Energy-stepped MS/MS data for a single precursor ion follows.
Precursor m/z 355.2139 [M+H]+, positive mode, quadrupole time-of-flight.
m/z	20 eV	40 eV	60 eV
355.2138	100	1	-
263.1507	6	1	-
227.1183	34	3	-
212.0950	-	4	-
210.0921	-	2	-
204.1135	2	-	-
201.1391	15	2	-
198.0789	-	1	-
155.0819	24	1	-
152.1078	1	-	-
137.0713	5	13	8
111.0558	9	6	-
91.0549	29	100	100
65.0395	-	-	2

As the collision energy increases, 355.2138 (C20H27N4O2+) gives way to 91.0549 (C7H7+) as the dominant ion.
Identify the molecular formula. C20H26N4O2. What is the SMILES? CCc1cc(C(=O)N2CC3OCCN(Cc4ccccc4)C3C2)n(C)n1.
